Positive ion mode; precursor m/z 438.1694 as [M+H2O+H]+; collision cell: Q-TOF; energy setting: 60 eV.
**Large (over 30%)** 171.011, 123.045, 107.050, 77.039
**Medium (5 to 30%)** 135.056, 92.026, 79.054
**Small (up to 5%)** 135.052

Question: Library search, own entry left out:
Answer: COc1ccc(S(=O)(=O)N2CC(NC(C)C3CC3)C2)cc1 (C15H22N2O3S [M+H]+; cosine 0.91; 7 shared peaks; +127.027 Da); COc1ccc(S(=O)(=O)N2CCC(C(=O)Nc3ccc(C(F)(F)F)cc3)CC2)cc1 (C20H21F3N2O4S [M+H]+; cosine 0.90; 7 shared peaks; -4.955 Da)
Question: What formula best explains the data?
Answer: C20H25N3O5S
Question: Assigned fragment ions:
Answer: 171.011 C7H7O3S+, 135.056 C7H7N2O+, 107.050 C7H7O+, 79.054 C6H7+, 77.039 C6H5+
Question: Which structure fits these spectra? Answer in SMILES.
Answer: CCOc1ncccc1C(=O)Nc1ccc(OC)c(S(=O)(=O)N2CCCCC2)c1
